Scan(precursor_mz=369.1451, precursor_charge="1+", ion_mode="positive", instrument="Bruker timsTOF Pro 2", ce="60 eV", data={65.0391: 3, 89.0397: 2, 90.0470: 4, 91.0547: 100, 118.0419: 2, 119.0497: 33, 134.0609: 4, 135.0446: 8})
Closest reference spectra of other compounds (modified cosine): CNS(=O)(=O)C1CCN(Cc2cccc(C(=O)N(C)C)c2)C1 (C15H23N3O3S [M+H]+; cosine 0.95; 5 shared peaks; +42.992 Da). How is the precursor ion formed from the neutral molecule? [M+H]+. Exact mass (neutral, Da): 368.1372. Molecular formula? C20H20N2O5. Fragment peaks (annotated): 135.0446 C8H7O2+; 134.0609 C8H8NO+; 119.0497 C8H7O+; 91.0547 C7H7+; 90.0470 C7H6+; 65.0391 C5H5+. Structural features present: carboxylic acid, amide, benzene ring, pyrrolidine. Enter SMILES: NC(=O)c1ccccc1OCc1cccc(C(=O)N2CCCC2C(=O)O)c1.
